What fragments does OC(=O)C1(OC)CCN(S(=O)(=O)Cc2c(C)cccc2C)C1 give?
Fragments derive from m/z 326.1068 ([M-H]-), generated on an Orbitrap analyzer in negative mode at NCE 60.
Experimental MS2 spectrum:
64.9697	100% "HO2S-"
63.9619	69% "O2S-"
91.9806	21% "CH2NO2S-"
144.0660	16% "C6H10NO3-"
164.0381	7% "C5H10NO3S-"
131.0041	5% "C4H5NO2S-"
61.9701	2% "NOS-"
